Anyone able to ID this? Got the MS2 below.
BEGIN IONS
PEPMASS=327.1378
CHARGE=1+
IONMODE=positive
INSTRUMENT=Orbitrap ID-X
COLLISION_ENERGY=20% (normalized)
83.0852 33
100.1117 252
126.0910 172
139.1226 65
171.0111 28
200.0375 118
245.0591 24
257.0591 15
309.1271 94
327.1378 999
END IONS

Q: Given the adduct [M+H]+, what is the neutral mass? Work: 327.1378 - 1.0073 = 326.1305 Da.
Formula: C15H22N2O4S, +1.5 ppm, RDBE 6 (one of 30 candidates at 5 ppm).
Formulas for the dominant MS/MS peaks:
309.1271 C15H21N2O3S+, loss of water (H2O)
200.0375 C8H10NO3S+, loss of C7H13NO
139.1226 C8H15N2+, loss of C7H8O4S
126.0910 C7H12NO+, loss of C8H11NO3S
100.1117 C6H14N+, loss of C9H9NO4S
The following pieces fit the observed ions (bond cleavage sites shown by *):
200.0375 *CNS(=O)(=O)c1cccc(OC)c1
126.0910 *C(=O)N1CCCCC1C
100.1117 *N1CCCCC1C
What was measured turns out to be N1(C(=O)CNS(=O)(=O)c2cccc(OC)c2)CCCCC1C, i.e. C15H22N2O4S.
A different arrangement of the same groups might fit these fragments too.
